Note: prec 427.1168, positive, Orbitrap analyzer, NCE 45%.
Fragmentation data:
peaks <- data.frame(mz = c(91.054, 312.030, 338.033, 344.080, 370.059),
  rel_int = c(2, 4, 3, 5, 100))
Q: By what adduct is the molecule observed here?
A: [M+H]+
Q: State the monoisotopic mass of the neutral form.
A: 426.1095
Q: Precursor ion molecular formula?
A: C21H20ClN4O4+
Q: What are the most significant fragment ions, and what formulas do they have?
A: 370.059 C18H13ClN3O4+; 344.080 C17H15ClN3O3+; 338.033 C17H9ClN3O3+
Q: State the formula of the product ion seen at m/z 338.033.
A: C17H9ClN3O3+
Q: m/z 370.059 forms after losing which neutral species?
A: C3H7N
Q: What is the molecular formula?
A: C21H19ClN4O4
Q: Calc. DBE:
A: 14
Q: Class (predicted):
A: Quinolines and derivatives / Quinoline carboxamides
Q: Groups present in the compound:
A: amide; methoxy; urea; benzene ring; pyridine; aryl chloride
Q: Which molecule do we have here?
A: Lenvatinib
Q: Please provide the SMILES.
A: N(C(=O)Nc1ccc(Oc2ccnc3cc(OC)c(C(N)=O)cc23)cc1Cl)C1CC1
